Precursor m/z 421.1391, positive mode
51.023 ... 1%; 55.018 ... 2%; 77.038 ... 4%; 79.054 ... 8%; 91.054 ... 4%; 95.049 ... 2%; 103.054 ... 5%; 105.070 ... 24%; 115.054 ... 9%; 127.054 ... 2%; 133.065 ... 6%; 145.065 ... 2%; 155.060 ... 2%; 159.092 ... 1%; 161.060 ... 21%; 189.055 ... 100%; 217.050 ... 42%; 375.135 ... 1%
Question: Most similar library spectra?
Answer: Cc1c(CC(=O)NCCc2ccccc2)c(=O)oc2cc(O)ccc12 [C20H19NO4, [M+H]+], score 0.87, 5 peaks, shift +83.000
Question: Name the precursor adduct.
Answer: [M+H]+
Question: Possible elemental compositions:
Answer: C19H24F4N2S2 (+0.3 ppm), C23H20N2O6 (-0.7 ppm), C13H26FN2O10P (+2.2 ppm), C24H16N6O2 (-3.9 ppm), C15H27ClF2N2O5S (+5.0 ppm); 107 CHNOPSFCl formulas within 5 ppm
Question: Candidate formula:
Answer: C23H20N2O6
Question: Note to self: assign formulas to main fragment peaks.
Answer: 217.050 C12H9O4+, 189.055 C11H9O3+, 161.060 C10H9O2+, 133.065 C9H9O+, 115.054 C9H7+
Question: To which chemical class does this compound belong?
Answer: Organic acids and derivatives > Carboxylic acids and derivatives
Question: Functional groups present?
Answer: carboxylic acid, amide, phenol, benzene ring, indole
Question: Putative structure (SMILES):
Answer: Cc1c(CC(=O)NC(Cc2c[nH]c3ccccc23)C(=O)O)c(=O)oc2cc(O)ccc12
Question: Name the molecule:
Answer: EiM07-20340
Question: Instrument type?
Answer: Orbitrap ID-X, MSn scans merged into one pseudo-MS2
Question: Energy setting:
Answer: stepped or merged NCE 15/20/40/60
